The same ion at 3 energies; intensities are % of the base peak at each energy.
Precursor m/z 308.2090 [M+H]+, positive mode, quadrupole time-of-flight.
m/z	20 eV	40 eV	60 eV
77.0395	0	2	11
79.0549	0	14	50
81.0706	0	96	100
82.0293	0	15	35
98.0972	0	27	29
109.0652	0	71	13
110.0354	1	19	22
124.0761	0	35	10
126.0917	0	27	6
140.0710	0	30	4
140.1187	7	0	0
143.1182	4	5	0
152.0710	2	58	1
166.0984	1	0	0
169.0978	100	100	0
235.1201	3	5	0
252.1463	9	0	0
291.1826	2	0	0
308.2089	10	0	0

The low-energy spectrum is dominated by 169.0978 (C8H13N2O2+), the high-energy spectrum by 81.0706 (C6H9+).
Chemical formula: C15H25N5O2
Identity: N1-(1-tert-butyl-1H-pyrazol-4-yl)-6-methylpiperidine-1,3-dicarboxamide
Structural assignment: C1CC(C(N)=O)CN(C(=O)Nc2cnn(C(C)(C)C)c2)C1C
